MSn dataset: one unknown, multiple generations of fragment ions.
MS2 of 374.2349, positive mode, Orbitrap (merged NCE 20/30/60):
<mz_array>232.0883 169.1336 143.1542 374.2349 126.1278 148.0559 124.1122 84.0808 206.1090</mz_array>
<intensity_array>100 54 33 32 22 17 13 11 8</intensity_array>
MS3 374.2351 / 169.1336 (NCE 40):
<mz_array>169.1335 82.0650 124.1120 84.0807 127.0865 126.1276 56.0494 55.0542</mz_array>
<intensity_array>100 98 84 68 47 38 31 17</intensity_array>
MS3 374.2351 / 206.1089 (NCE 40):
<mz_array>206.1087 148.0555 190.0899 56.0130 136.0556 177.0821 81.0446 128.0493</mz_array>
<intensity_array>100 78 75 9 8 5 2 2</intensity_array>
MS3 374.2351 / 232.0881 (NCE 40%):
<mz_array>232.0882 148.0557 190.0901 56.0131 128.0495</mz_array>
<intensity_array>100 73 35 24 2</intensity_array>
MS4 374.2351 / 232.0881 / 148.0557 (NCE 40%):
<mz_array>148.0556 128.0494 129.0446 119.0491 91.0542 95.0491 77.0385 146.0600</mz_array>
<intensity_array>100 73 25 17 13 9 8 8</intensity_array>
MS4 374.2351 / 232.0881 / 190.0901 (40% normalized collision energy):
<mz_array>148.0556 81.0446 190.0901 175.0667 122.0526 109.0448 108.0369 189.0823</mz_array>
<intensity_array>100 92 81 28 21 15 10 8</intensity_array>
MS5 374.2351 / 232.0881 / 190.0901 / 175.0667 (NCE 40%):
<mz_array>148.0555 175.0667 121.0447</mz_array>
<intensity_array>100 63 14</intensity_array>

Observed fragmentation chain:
C20H29FN5O+, minus C11H12FN3 gives C9H17N2O+
C20H29FN5O+, minus C9H16N2O gives C11H13FN3+
C20H29FN5O+, minus C8H18N2 gives C12H11FN3O+, minus CNO gives C11H11FN2+, minus CH3 gives C10H8FN2+
Q: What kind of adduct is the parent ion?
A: [M+H]+
Q: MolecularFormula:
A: C20H28FN5O
Q: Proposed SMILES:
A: CCCN1CCC(CNC(=O)NCc2ccc(-n3ccnc3C)c(F)c2)C1
